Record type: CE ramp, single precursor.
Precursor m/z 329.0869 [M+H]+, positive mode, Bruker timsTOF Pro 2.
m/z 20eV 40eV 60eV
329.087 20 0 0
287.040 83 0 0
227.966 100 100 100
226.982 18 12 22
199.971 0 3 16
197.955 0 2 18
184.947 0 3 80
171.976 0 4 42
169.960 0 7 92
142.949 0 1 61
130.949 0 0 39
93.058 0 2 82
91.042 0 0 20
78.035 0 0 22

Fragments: 287.040 C11H16BrN2O2+; 227.966 C8H7BrNO2+; 226.982 C8H8BrN2O+; 199.971 C7H7BrNO+; 197.955 C7H5BrNO+; 184.947 C6H4BrNO+; 171.976 C6H7BrN+; 169.960 C6H5BrN+
Formula: C14H21BrN2O2
Smiles: Cc1c(Br)cc(C(=O)N(C(C)C)C(C)C)c(=O)n1C
